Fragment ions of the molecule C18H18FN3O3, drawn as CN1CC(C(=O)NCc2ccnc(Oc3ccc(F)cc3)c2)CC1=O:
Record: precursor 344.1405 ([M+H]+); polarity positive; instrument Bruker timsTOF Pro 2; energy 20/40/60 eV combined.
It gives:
(98.060 : 9) C5H8NO+
(107.061 : 3) C6H7N2+
(174.072 : 11) C11H9FN+
(190.067 : 7) C11H9FNO+
(202.066 : 4) C12H9FNO+
(203.075 : 8) C12H10FNO+
(219.093 : 12) C12H12FN2O+
(273.104 : 29) C15H14FN2O2+
(301.099 : 13) C16H14FN2O3+
(344.141 : 100) C18H19FN3O3+
CCS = 175.9
